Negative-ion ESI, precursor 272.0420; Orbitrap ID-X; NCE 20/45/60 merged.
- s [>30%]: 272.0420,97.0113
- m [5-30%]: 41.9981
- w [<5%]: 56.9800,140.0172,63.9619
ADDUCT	[M-H]-
NEUTRAL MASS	273.0493
FORMULA	C11H15NO3S2
GROUPS	amide; sulfonamide; thiophene
SMILES	CCC1(S(=O)(=O)NC(=O)c2ccc(C)s2)CC1
